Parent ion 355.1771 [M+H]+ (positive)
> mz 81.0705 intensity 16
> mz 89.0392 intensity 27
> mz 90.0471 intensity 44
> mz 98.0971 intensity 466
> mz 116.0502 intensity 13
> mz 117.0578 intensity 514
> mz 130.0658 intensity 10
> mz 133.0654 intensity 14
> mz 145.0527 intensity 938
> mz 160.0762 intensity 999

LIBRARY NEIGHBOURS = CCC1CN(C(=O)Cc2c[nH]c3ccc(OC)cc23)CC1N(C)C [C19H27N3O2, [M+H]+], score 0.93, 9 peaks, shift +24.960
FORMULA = C19H22N4O3
PRECURSOR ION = C19H23N4O3+
FRAGMENTS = 160.0762 C10H10NO+; 117.0578 C8H7N+; 98.0971 C6H12N+
GROUPS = amide; methoxy; benzene ring; indole
SMILES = COc1ccc2[nH]cc(CC(=O)N3CCCCCC3c3ncon3)c2c1
INSTRUMENT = Bruker timsTOF Pro 2
COLLISION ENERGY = 60 eV
CCS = 183.8
